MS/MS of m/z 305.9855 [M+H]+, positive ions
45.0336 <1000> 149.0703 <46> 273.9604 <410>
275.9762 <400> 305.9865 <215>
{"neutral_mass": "304.9774", "formula": "C7H8IN5O", "precursor_ion": "C7H9IN5O+", "fragments": "275.9762 C6H7IN5+, 273.9604 C6H5IN5+, 149.0703 C6H7N5+, 45.0336 C2H5O+", "neutral_losses": "CH2O (formaldehyde) to 275.9762, CH4O (methanol) to 273.9604", "smiles": "COCn1ncnc1-n1cc(I)cn1", "name": "5-(4-iodo-1H-pyrazol-1-yl)-1-(methoxymethyl)-1H-1,2,4-triazole", "instrument": "Orbitrap ID-X", "collision_energy": "NCE 20"}
